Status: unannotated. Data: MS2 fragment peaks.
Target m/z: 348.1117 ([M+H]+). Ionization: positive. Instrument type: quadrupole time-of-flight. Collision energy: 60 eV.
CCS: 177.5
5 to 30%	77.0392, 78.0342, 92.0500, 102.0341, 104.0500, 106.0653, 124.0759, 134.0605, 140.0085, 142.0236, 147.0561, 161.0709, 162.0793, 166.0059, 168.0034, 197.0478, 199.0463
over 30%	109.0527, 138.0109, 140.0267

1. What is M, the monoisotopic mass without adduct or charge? 347.1037
2. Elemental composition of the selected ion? C17H19ClN3O3+
3. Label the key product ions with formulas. 197.0478 C9H10ClN2O+, 166.0059 C8H5ClNO+, 140.0267 C7H7ClN+, 138.0109 C7H5ClN+, 124.0759 C7H10NO+
4. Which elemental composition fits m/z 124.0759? C7H10NO+
5. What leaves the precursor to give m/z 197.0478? C8H9NO2
6. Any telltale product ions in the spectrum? 77.0392 = phenyl
7. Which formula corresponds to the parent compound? C17H18ClN3O3
8. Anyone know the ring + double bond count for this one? 10
9. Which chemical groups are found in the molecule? amide; methoxy; aniline nitrogen; benzene ring; aryl chloride
10. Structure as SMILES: CNC(=O)c1ccc(Cl)c(NCC(=O)Nc2ccccc2OC)c1
11. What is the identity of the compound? 4-chloro-3-({[(2-methoxyphenyl)carbamoyl]methyl}amino)-N-methylbenzamide
